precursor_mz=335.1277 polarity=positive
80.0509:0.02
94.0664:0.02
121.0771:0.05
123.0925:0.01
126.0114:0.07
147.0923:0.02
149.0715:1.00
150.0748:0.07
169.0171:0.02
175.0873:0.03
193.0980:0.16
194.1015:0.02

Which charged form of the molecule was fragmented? [M+H]+. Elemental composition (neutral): C16H19ClN4O2. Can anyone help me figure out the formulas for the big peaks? 193.0980 C10H13N2O2+; 149.0715 C8H9N2O+; 126.0114 C6H5ClN+. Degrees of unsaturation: 9. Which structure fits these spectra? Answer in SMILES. CC1Cc2c(nn(C)c2C(=O)NCc2ncccc2Cl)C(C)O1. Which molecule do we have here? rac-(5R,7S)-N-[(3-chloropyridin-2-yl)methyl]-2,5,7-trimethyl-2H,4H,5H,7H-pyrano[3,4-c]pyrazole-3-carboxamide. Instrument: Bruker timsTOF Pro 2. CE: 40 eV. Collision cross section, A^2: 181.8.
